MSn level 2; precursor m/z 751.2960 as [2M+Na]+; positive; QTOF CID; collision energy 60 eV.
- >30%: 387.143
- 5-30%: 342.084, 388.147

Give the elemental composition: C20H20N4O3
Present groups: amide, methoxy, benzene ring, pyrazole
Elucidated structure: C(C)NC(=O)c1ccccc1NC(=O)c1ccn(-c2ccc(OC)cc2)n1
